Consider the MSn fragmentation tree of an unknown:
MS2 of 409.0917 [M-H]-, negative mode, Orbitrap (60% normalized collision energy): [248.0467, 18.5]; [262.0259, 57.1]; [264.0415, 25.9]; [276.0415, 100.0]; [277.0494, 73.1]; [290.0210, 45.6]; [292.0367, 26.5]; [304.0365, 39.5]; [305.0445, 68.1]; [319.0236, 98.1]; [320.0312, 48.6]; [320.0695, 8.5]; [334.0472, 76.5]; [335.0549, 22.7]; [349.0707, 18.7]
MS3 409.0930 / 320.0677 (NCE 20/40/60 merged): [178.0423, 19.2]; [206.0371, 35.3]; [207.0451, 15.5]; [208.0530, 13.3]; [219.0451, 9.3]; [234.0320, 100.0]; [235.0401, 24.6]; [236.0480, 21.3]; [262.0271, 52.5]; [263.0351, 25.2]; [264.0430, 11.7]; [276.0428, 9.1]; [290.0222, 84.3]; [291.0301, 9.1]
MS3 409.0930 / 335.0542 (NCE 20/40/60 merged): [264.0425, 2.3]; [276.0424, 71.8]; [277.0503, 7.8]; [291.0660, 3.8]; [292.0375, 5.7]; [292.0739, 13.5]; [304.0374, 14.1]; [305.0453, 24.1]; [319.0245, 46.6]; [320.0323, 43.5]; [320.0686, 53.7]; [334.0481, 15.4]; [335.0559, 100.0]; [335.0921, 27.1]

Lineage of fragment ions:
C22H17O8-, minus C3H5O3 gives C19H12O5-
C22H17O8-, minus C3H6O2 gives C19H11O6-
Question: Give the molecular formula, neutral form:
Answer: C22H18O8
Question: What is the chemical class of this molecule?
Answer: Lignans, neolignans and related compounds > Arylnaphthalene lignans
Question: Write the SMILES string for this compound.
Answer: COc1cc(-c2c3c(c(O)c4cc5c(cc24)OCO5)COC3=O)cc(OC)c1OC
Question: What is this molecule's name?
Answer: Dehydropodophyllotoxin
Question: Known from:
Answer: Hernandia ovigera, Hernandia guianensis, Condea verticillata and others
